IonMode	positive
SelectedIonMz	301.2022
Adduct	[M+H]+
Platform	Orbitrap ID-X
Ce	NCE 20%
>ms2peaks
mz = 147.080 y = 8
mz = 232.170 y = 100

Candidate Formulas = C17H24N4O (-0.3 ppm), C9H26ClFN8 (-1.2 ppm), C12H24F4N4 (+4.0 ppm), C10H21FN10 (+4.8 ppm); 7 CHNOPSFCl formulas within 5 ppm
Formula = C17H24N4O
Fragments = 232.170 C15H22NO+; 147.080 C10H11O+
Groups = amide; benzene ring
Smiles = CCCc1ccc(C(=O)NC(Cn2ccnn2)C(C)C)cc1
